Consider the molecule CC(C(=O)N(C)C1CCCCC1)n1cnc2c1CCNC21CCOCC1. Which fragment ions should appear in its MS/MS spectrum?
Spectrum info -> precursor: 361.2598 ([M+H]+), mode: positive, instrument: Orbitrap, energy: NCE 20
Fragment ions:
mz,intensity,formula
361.2600,100,C20H33N4O2+
344.2332,2,C20H30N3O2+
332.2335,28,C19H30N3O2+
204.0636,13,
114.0914,3,C6H12NO+
